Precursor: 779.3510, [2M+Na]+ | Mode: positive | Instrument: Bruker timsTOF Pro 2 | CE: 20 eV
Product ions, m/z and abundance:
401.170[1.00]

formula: C20H22N6O2
